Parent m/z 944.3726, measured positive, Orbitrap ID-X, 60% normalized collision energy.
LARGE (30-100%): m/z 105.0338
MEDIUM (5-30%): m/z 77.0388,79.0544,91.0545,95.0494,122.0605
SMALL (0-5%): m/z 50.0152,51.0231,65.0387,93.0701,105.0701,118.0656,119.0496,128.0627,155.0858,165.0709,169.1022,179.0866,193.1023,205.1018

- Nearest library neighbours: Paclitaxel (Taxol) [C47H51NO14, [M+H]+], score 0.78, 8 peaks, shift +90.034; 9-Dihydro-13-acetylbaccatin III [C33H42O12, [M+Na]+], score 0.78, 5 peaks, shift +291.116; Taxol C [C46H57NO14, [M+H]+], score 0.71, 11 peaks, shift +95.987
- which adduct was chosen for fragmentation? [M+H]+
- State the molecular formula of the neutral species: C50H57NO17
- Formula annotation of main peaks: 122.0605 C7H8NO+; 105.0338 C7H5O+; 95.0494 C6H7O+; 91.0545 C7H7+; 79.0544 C6H7+
- What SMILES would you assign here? CC(=O)OC12COC1CC(OC1OCC(O)C(O)C1O)C1(C)C(=O)C(O)C3=C(C)C(OC(=O)C(O)C(NC(=O)c4ccccc4)c4ccccc4)CC(O)(C(OC(=O)c4ccccc4)C21)C3(C)C
- Proposed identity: 10-Deacetyl-7-xylosyl Paclitaxel
- Typical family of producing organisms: Taxaceae
